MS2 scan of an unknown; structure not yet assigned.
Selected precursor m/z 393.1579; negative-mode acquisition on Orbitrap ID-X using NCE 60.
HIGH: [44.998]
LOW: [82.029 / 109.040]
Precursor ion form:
[M+HCOO]-
Give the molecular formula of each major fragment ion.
82.029 C4H4NO-
The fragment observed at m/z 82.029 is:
C4H4NO-
Which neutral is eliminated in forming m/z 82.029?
C14H18FN3O4
State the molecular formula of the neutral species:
C17H21FN4O3
Substructures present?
alcohol, urea, benzene ring, morpholine, pyrazole, aryl fluoride
Inferred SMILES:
Cn1cc(C2CN(C(=O)NCc3ccc(CO)c(F)c3)CCO2)cn1
